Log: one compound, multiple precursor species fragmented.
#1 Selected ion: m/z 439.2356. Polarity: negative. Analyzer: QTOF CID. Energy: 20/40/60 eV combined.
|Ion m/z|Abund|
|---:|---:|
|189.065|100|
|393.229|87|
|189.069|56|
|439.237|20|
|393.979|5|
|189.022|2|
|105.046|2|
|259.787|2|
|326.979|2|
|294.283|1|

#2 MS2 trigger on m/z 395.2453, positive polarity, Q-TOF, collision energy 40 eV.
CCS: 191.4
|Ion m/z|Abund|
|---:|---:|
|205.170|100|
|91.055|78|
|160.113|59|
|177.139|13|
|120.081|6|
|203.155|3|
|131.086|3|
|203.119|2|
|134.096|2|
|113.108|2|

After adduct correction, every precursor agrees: 394.2374 from 439.2356 as [M+HCOO]-; 394.2380 from 395.2453 as [M+H]+.
1. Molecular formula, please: C23H30N4O2
2. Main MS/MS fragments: from the [M+H]+ precursor, 205.170 C13H21N2+, 177.139 C11H17N2+, 160.113 C11H14N+, 120.081 C8H10N+, 91.055 C7H7+
3. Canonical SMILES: CCN(C(=O)NCCc1cccc(C(N)=O)c1)C1CCN(Cc2ccccc2)C1
